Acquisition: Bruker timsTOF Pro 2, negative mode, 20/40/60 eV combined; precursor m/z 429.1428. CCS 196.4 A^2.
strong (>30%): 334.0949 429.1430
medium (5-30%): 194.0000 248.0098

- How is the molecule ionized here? [M-H]-
- Possible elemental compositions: C20H26Cl2F2N4 (-0.4 ppm), C18H22ClF3N6O (+1.2 ppm), C21H20F6N2O (+4.9 ppm), C28H27ClS (-4.9 ppm); 211 CHNOPSFCl formulas within 10 ppm
- Neutral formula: C18H22ClF3N6O
- Assign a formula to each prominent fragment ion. 334.0949 C14H16ClF3N3O-; 248.0098 C10H6ClF3NO-; 194.0000 C7H4ClF3N-
- What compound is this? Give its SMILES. O=C(Nc1ccc(Cl)c(C(F)(F)F)c1)C(C)N1CCN(Cc2n[nH]c(C)n2)CC1
